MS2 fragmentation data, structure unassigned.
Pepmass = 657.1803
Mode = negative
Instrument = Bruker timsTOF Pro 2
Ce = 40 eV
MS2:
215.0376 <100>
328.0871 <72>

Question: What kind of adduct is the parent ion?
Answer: [2M-H]-
Question: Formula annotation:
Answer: C14H19NO6S
Question: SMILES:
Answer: COc1cc(C)c(S(=O)(=O)N2CCCC2C(=O)O)cc1OC
